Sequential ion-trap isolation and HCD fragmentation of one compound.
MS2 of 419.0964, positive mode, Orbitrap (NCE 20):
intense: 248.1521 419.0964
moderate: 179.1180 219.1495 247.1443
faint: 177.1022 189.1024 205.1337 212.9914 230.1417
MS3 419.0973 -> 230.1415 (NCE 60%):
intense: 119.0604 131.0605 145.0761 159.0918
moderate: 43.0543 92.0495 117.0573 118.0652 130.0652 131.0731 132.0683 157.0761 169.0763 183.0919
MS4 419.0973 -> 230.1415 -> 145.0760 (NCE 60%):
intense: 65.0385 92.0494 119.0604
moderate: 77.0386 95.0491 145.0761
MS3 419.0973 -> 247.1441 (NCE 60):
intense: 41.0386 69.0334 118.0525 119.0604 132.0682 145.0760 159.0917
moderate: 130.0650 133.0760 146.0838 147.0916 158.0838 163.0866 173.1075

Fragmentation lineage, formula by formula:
C20H24BrN2O3+ -(C6H6BrO2)-> C14H18N2O+ -(C5H9O)-> C9H9N2+
C20H24BrN2O3+ -(C6H5BrO)-> C14H19N2O2+
- Which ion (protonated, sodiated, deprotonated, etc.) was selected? [M+H]+
- Best-fit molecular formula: C20H23BrN2O3
- In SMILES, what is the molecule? CC(C)(Oc1ccc(Br)cc1)C(=O)Nc1ccccc1N1CCOCC1
